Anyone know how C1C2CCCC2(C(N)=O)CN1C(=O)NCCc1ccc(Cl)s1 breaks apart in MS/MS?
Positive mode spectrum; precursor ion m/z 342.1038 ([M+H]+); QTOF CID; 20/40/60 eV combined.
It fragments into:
INTENSE [above 30% of base peak]: 110.097 [C7H12N+] / 153.103 [C8H13N2O+] / 325.078 [C15H18ClN2O2S+]
MODERATE [5-30%]: 77.040 [C6H5+] / 81.071 [C6H9+] / 91.055 [C7H7+] / 93.071 [C7H9+] / 136.076 [C8H10NO+] / 138.092 [C8H12NO+] / 181.098 [C9H13N2O2+] / 297.083 [C14H18ClN2OS+] / 342.105 [C15H21ClN3O2S+]
CCS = 169.6
